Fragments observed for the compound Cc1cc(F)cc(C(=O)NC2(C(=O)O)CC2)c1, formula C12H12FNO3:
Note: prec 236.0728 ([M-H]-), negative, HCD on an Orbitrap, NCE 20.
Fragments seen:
54.035	7	C3H4N-
109.046	61	C7H6F-
163.043	18	C9H6FNO-
192.083	57	C11H11FNO-
236.072	100	C12H11FNO3-
